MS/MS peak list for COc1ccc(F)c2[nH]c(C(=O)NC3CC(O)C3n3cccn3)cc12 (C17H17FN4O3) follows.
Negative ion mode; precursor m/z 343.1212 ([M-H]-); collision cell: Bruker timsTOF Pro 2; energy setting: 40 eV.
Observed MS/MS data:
108.0198 <34>; 149.0268 <100>; 157.0664 <11>; 165.0364 <9>; 165.0409 <65>;
170.0975 <8>; 178.0243 <17>; 192.0342 <96> [C9H5FN2O2-]; 203.0259 <14>; 218.0505 <20> [C11H7FN2O2-];
239.1077 <11>; 297.1313 <35>; 310.0789 <13>; 310.0872 <9> [C16H11FN4O2-]
